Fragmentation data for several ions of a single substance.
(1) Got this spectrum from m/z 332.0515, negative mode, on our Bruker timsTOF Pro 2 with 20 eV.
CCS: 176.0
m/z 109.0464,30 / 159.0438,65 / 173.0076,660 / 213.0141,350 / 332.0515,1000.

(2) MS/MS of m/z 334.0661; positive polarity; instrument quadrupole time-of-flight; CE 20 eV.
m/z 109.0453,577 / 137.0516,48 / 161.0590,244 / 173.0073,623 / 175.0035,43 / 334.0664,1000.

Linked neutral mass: 333.0588 from 332.0515 as [M-H]-; 333.0588 from 334.0661 as [M+H]+
1. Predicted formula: C15H12FN3O3S
2. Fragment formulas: from the [M-H]- precursor, 173.0076 C7H6FO2S-
3. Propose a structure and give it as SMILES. Cc1cc(F)cc(S(=O)(=O)Nc2nnc(-c3ccccc3)o2)c1
